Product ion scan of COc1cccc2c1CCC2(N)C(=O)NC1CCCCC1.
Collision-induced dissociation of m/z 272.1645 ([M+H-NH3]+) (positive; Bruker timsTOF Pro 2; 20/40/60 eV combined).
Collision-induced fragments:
115.0551;1.00|145.0653;0.96|190.0868;0.57|272.1648;0.52|147.0814;0.50|91.0553;0.35|162.0927;0.25|173.0604;0.21|132.0561;0.11|103.0552;0.11|244.1688;0.10|102.0454;0.10|146.0615;0.09|117.0702;0.09|89.0389;0.05|116.0629;0.04|104.0626;0.04|131.0490;0.04|79.0568;0.04
